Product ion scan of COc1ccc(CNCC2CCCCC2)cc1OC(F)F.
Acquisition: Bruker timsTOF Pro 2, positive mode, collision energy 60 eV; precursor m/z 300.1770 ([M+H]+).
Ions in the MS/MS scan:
ProductMz: 137.060; 122.037; 94.041; 125.040; 187.057; 77.039; 105.034; 91.054; 107.049; 96.037; 79.054; 66.047; 90.047
height: 100; 54; 39; 15; 10; 9; 6; 6; 3; 3; 3; 3; 2
ion: C8H9O2+; C7H6O2+; C6H6O+; C7H6FO+; C9H9F2O2+; C6H5+; C7H5O+; C7H7+; C7H7O+; -; C6H7+; C5H6+; C7H6+
CCS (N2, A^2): 175.6
